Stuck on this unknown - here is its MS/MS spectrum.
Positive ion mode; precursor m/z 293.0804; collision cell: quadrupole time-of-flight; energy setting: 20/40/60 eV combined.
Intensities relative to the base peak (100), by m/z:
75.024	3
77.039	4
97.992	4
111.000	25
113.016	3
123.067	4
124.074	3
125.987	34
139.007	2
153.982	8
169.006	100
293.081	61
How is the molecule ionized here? [M+H]+. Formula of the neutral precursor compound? C13H13ClN4O2. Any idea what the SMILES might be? C1c2nncn2CCN1C(=O)c1cc(Cl)ccc1OC.
